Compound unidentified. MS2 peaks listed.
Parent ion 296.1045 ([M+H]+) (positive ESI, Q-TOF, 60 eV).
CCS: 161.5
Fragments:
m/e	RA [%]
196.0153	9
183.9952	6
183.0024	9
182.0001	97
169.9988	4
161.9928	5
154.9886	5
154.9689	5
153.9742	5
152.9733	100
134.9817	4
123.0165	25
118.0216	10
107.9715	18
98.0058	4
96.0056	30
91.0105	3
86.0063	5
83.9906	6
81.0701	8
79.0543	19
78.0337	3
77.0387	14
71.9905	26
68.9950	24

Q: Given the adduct [M+H]+, what is the neutral mass? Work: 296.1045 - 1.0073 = 295.0972 Da.
Searched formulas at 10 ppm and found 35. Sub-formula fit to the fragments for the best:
C11H16F3N3OS +2.1 ppm, 94%
C8H17N5O5S +7.4 ppm, 80%
C11H14ClN7O +8.1 ppm, 60%
Result: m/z 68.9950 explained (CF3+, C11H16F3N3OS); not explained (C8H17N5O5S).
Top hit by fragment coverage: C11H16F3N3OS [+2.1 ppm, RDBE 4]
Fragment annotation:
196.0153 C5H5F3N3S+, loss of C6H12O
182.0001 C4H3F3N3S+, loss of C7H14O
152.9733 C3F3N2S+, loss of C8H17NO
81.0701 C6H9+, loss of C5H8F3N3OS
79.0543 C6H7+, loss of C5H10F3N3OS
77.0387 C6H5+, loss of C5H12F3N3OS
68.9950 CF3+, loss of C10H17N3OS
Each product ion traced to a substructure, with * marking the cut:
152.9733 *c1nnc(C(F)(F)F)s1
68.9950 *C(F)(F)F
This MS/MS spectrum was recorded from CCOCC1CCN(c2nnc(C(F)(F)F)s2)CC1, which has the formula C11H16F3N3OS.
